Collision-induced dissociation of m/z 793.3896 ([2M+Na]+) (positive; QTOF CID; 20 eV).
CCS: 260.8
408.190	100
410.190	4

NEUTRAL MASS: 385.2002
FORMULA: C21H27N3O4
